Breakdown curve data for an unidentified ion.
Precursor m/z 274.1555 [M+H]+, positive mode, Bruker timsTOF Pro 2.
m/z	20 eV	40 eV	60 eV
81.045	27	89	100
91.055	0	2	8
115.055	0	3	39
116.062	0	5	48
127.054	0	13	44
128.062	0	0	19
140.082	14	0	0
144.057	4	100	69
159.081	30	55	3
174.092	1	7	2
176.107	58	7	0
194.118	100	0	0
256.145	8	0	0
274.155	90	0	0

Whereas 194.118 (C11H16NO2+) is the most intense fragment under gentle conditions, 81.045 (C4H5N2+) prevails under harsh ones.
Give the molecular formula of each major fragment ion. 194.118 C11H16NO2+, 176.107 C11H14NO+, 159.081 C11H11O+, 140.082 C6H10N3O+, 128.062 C10H8+, 127.054 C10H7+, 116.062 C9H8+, 115.055 C9H7+
Which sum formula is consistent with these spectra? C15H19N3O2
Please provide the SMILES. COc1cccc(C2CC(O)CN2Cc2c[nH]cn2)c1
Best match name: 1-[(1H-imidazol-4-yl)methyl]-5-(3-methoxyphenyl)pyrrolidin-3-ol
